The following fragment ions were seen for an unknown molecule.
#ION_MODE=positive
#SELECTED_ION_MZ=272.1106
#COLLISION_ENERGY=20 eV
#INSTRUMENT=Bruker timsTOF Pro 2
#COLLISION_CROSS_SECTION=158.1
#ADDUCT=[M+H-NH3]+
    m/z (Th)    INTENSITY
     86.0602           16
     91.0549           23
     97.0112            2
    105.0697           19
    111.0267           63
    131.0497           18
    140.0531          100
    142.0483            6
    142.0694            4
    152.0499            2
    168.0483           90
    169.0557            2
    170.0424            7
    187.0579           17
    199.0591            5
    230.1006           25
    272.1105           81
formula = C16H20N2OS
smiles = CN(CCc1cccs1)C(=O)CC(N)c1ccccc1
